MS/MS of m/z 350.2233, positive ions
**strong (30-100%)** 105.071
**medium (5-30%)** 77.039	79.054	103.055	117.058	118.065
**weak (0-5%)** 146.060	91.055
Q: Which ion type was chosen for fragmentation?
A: [M+H]+
Q: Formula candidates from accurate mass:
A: C22H27N3O (+1.7 ppm), C20H32NO2P (-3.0 ppm), C12H28FN9S (-3.5 ppm), C16H29F2N3O3 (-4.8 ppm), C17H27F4N3 (+5.5 ppm); 20 CHNOPSFCl formulas within 10 ppm
Q: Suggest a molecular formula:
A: C22H27N3O
Q: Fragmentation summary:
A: 146.060 C9H8NO+, 118.065 C8H8N+, 117.058 C8H7N+, 105.071 C8H9+, 103.055 C8H7+, 79.054 C6H7+, 77.039 C6H5+
Q: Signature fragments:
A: 91.055 = benzyl/tropylium; 77.039 = phenyl
Q: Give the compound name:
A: 2-cyclopropyl-N-{1-[(2-methylphenyl)methyl]piperidin-4-yl}pyridine-3-carboxamide
Q: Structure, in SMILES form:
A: Cc1ccccc1CN1CCC(NC(=O)c2cccnc2C2CC2)CC1
Q: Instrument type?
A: Bruker timsTOF Pro 2
Q: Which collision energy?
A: 60 eV
Q: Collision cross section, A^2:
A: 188.1
